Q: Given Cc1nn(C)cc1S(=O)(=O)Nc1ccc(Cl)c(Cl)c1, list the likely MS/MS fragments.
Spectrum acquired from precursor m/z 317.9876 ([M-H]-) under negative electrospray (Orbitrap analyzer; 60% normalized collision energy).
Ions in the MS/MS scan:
	[58.0292, 4]
	[94.0531, 8] <C5H6N2->
	[95.0244, 7]
	[95.0608, 74] <C5H7N2->
	[110.0480, 6]
	[126.0216, 16]
	[158.0146, 10]
	[158.9639, 100] <C6H3Cl2N->
	[159.0225, 5]
	[159.9718, 25] <C6H4Cl2N->
	[167.0480, 5]
	[182.0712, 5]
	[197.9749, 9]
	[208.9669, 10]
	[238.9678, 7]
	[317.9867, 14] <C11H10Cl2N3O2S->
